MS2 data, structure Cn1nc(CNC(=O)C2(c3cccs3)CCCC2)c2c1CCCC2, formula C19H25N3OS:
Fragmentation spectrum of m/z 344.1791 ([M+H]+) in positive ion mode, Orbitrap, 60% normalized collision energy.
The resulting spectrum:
{"mz_values": [67.0539, 97.0103, 121.0758, 149.1072, 151.0574], "intensity_values": [5, 9, 7, 100, 14], "assignment": ["C5H7+", "C5H5S+", "C7H9N2+", "C9H13N2+", "C9H11S+"]}
